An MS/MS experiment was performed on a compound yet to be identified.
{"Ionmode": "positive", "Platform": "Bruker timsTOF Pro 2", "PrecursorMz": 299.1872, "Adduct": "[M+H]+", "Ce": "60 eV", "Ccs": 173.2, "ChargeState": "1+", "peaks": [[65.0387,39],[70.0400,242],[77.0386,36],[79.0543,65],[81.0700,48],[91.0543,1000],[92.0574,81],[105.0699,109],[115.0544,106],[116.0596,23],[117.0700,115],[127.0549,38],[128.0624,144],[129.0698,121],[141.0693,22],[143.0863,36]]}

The [M+H]+ assignment implies a neutral mass of 299.1872 - 1.0073 = 298.1799 Da.
Of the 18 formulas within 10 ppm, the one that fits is C17H22N4O (+1.9 ppm, RDBE 9).
Here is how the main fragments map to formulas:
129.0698 C10H9+, loss of C7H14N4O
128.0624 C10H8+, loss of C7H15N4O
117.0700 C9H9+, loss of C8H14N4O
91.0543 C7H7+, loss of C10H16N4O; benzyl/tropylium
70.0400 C2H4N3+, loss of C15H19NO
Annotated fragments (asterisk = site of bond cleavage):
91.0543 *Cc1ccccc1
70.0400 *n1cncn1
Answer: C17H22N4O, CC(C(=O)NC1(Cc2ccccc2)CCCC1)n1cncn1
